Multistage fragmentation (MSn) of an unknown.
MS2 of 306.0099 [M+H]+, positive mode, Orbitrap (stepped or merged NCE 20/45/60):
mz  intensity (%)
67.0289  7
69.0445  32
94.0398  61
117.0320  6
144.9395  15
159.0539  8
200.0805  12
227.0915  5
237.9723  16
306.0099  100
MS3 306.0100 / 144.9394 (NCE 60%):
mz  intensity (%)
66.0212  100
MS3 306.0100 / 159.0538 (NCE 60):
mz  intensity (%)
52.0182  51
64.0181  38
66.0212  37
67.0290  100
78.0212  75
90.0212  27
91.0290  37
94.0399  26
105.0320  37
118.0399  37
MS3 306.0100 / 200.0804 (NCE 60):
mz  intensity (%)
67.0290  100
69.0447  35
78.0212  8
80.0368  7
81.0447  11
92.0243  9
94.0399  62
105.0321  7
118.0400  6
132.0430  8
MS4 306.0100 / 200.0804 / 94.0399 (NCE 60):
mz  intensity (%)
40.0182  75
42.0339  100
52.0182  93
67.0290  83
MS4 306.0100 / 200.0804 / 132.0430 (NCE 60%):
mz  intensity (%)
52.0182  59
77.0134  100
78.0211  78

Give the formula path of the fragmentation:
C10H9BrN7+, minus C3H4BrN2 gives C7H5N5+
formula	C10H8BrN7
smiles	Nc1nc(-n2cccn2)nc(-n2cccn2)c1Br
name	Taminadenant
